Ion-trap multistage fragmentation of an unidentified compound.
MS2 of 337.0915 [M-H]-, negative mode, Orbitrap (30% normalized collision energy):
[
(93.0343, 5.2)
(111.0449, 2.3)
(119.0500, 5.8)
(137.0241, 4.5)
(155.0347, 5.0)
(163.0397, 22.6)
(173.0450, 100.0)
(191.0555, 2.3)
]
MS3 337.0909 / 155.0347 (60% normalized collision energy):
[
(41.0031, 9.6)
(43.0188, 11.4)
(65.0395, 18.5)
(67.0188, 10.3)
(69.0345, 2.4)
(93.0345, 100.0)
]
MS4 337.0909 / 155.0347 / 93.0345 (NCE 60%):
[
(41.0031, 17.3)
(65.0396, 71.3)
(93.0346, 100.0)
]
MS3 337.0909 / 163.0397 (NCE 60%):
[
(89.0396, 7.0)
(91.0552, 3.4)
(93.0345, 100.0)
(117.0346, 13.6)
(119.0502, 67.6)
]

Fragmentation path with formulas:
C16H17O8-, minus C9H10O4 gives C7H7O4-, minus CH2O3 gives C6H5O-
C16H17O8-, minus C7H10O5 gives C9H7O3-
What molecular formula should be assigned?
C16H18O8
Compound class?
Alcohols and polyols
From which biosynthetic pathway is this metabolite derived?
Shikimates and Phenylpropanoids / Phenylpropanoids (C6-C3)
Compound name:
4-p-Coumaroylquinic acid
Candidate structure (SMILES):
O=C(C=Cc1ccc(O)cc1)OC1C(O)CC(O)(C(=O)O)CC1O
